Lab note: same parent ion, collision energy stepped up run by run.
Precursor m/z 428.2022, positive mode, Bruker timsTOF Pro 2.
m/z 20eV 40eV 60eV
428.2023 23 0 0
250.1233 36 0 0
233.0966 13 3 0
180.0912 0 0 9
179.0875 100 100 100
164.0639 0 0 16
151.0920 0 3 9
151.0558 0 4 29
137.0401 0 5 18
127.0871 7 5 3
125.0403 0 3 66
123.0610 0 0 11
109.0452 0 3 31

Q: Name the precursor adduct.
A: [M+H]+
Q: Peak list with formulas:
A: 250.1233 C14H17FNO2+, 179.0875 C11H12FO+, 151.0558 C9H8FO+, 137.0401 C8H6FO+, 125.0403 C7H6FO+, 123.0610 C8H8F+, 109.0452 C7H6F+
Q: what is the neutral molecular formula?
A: C20H30FN3O4S
Q: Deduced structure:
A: N(C(=O)N1CCC(N(CC)S(C)(=O)=O)CC1)C1CC(C)(C)Oc2cc(F)ccc21
